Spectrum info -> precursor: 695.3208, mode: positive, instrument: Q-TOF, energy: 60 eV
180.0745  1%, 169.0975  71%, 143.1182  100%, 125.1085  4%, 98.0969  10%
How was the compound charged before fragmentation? [2M+H]+. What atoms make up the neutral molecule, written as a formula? C14H20F3N5O2. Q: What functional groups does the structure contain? lactam; urea; pyrazole; trifluoromethyl. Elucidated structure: CCN1CCCC(NC(=O)Nc2cnn(CC)c2C(F)(F)F)C1=O. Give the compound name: 1-(1-ethyl-2-oxopiperidin-3-yl)-3-[1-ethyl-5-(trifluoromethyl)-1H-pyrazol-4-yl]urea.
